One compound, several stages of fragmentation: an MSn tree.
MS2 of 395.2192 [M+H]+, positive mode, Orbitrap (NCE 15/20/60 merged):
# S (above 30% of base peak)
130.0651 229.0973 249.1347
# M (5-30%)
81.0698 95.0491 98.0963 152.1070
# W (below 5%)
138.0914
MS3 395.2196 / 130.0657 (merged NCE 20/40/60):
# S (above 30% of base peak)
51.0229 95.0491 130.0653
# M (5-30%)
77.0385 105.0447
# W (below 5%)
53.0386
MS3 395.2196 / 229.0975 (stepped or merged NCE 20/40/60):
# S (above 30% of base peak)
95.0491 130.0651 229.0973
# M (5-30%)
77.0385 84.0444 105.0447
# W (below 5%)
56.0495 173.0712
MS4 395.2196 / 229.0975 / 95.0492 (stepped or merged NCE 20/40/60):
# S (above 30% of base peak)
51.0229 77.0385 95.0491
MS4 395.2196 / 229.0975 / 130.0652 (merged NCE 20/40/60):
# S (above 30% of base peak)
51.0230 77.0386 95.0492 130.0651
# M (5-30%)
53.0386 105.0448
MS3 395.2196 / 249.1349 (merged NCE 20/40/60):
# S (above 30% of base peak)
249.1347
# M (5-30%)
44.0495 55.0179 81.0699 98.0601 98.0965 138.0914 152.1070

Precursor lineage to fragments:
C21H27N6O2+, minus C12H19N5O2 gives C9H8N+
C21H27N6O2+, minus C8H14N4 gives C13H13N2O2+, minus C7H6N2O gives C6H7O+
C21H27N6O2+, minus C8H14N4 gives C13H13N2O2+, minus C4H5NO2 gives C9H8N+
C21H27N6O2+, minus C9H10N2 gives C12H17N4O2+
- Give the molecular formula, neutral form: C21H26N6O2
- Resolved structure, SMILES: O=C(CCC(=O)N1CCC(c2ccccc2)=N1)N1CCCC(Cn2ccnn2)C1
